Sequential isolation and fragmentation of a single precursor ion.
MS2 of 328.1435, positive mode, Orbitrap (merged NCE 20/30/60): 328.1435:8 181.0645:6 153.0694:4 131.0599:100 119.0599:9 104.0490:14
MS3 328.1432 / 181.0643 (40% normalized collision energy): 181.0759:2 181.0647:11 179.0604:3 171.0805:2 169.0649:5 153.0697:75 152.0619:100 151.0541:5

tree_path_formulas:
C21H18N3O+, minus C8H9N3 gives C13H9O+
1. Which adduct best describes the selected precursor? [M+H]+
2. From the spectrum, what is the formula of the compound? C21H17N3O
3. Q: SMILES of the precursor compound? O=C(NCc1cnn2ccccc12)c1ccc(-c2ccccc2)cc1
